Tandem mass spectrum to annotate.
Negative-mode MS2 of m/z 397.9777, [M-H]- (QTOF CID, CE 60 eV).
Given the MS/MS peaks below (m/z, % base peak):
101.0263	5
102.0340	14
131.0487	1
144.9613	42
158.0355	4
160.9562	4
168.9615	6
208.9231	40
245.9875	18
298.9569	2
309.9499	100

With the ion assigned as [M-H]-, the free molecule has mass 397.9777 + 1.0073 = 398.9850.
198 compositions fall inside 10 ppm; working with C15H11Cl2N3O4S (+0.6 ppm; RDBE 11).
Fragments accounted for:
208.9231 C6H3Cl2O2S-, loss of C9H7N3O2
158.0355 C8H4N3O-, loss of C7H6Cl2O3S
144.9613 C6H3Cl2-, loss of C9H7N3O4S
102.0340 C7H4N-, loss of C8H6Cl2N2O4S
Structural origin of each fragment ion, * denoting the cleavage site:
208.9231 *S(=O)(=O)c1ccc(Cl)c(Cl)c1
158.0355 *Nc1ccc2[nH]nc(C(*)=O)c2c1
144.9613 *c1ccc(Cl)c(Cl)c1
Note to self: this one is O=C(OC)c1n[nH]c2ccc(NS(=O)(=O)c3ccc(Cl)c(Cl)c3)cc12, C15H11Cl2N3O4S.
